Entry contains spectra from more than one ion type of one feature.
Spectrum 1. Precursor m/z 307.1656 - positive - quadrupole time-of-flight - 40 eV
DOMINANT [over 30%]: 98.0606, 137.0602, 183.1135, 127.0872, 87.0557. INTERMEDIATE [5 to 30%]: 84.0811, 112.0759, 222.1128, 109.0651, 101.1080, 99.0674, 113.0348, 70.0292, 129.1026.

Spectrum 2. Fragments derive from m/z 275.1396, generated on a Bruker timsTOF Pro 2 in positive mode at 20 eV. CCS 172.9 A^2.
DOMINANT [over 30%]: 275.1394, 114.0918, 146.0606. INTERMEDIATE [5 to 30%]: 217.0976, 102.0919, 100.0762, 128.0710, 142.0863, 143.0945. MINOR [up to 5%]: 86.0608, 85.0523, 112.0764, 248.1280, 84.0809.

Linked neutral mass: 306.1583 from 307.1656 as [M+H]+; 306.1585 from 275.1396 as [M+H-CH3OH]+
1. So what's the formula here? C16H22N2O4
2. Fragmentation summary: from the [M+H-CH3OH]+ precursor, 217.0976 C12H13N2O2+, 146.0606 C9H8NO+, 114.0918 C6H12NO+, 102.0919 C5H12NO+, 100.0762 C5H10NO+
3. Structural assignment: CCC1C(=O)NCCN1C(=O)CCOc1ccc(OC)cc1
4. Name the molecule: 3-ethyl-4-[3-(4-methoxyphenoxy)propanoyl]piperazin-2-one
